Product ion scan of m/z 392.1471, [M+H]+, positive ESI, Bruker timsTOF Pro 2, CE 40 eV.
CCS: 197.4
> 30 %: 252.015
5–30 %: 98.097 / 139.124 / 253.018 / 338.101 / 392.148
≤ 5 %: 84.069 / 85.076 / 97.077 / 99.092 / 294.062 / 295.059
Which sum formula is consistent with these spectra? C19H25N3O2S2. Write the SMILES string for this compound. CS(=O)(=O)c1ccc(-c2nc(CN3CCN(CC4CC4)CC3)cs2)cc1.
